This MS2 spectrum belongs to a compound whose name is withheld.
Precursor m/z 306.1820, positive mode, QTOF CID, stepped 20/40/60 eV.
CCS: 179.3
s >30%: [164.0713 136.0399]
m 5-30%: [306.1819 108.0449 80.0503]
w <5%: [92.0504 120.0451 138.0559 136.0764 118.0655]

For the [M+H]+ case the neutral comes to 306.1820 - 1.0073 = 305.1747 Da.
Even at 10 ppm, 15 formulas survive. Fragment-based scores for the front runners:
C9H23N9OS +0.3 ppm, 13%
C16H23N3O3 +2.6 ppm, 100%
C11H24ClN7O +5.4 ppm, 90%
C10H24N7O2P +5.9 ppm, 13%
C9H20FN9O2 +7.6 ppm, 13%
Scoring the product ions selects C16H23N3O3 (mass error +2.6 ppm, RDBE 7).
Interpretation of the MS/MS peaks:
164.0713 C9H10NO2+, loss of C7H14N2O
136.0399 C7H6NO2+, loss of C9H18N2O
108.0449 C6H6NO+, loss of C10H18N2O2
92.0504 C6H6N+, loss of C10H18N2O3
80.0503 C5H6N+, loss of C11H18N2O3
Fragment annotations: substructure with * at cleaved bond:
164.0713 *C(=O)c1ccc(C)nc1OCC
136.0399 *Oc1nc(C)ccc1C(*)=O
108.0449 *Oc1nc(C)ccc1*
92.0504 *c1ccc(C)nc1*
Matched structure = 3-[(4aS,7aR)-4-methyl-octahydropyrrolo[3,4-b][1,4]oxazine-6-carbonyl]-2-ethoxy-6-methylpyridine, C16H23N3O3, CCOc1nc(C)ccc1C(=O)N1CC2OCCN(C)C2C1
